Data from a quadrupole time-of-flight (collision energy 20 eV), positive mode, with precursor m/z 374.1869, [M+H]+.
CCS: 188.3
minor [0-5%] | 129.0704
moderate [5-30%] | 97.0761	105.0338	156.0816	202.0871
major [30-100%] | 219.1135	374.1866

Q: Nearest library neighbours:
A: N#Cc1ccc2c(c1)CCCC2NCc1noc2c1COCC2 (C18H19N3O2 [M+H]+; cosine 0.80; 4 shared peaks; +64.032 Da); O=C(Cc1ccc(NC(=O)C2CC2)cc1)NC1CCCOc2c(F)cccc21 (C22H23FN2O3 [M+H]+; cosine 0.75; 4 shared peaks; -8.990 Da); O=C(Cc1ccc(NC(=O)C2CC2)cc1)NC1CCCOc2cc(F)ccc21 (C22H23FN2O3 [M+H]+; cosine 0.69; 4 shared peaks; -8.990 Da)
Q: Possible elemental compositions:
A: C23H23N3O2 (+1.6 ppm), C12H31N5O4S2 (-5.7 ppm), C15H24FN5O5 (+9.3 ppm); 69 CHNOPSFCl formulas within 10 ppm
Q: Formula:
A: C23H23N3O2
Q: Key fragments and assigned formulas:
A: 219.1135 C12H15N2O2+; 156.0816 C11H10N+; 105.0338 C7H5O+
Q: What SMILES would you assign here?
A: N#Cc1ccc(C2(NC(=O)C3CCN(C(=O)c4ccccc4)C3)CCC2)cc1
